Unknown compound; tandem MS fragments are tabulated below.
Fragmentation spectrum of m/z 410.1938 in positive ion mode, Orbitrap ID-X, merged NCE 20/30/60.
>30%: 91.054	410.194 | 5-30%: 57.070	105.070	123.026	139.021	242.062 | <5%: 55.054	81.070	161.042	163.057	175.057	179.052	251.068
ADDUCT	[M+H]+
DIAGNOSTIC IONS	91.054 = benzyl/tropylium, 57.070 = butyl cation
FORMULA	C20H31N3O2S2
RDBE	7
SMILES	CCCCCCCCCCCCc1ccc(S(=O)(=O)Nc2nncs2)cc1
NAME	4-dodecyl-N-(1,3,4-thiadiazol-2-yl)benzenesulfonamide
